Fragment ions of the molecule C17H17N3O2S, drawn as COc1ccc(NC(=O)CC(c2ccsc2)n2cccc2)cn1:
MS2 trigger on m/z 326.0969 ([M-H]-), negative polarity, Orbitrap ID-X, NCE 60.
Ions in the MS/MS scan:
# mass/charge	INTENSITY [%]	assignment
66.0343	100	C4H4N-
135.0192	46	C6H3N2O2-
108.0323	40	C5H4N2O-
244.0302	5	C12H8N2O2S-
176.0528	2	C10H10NS-
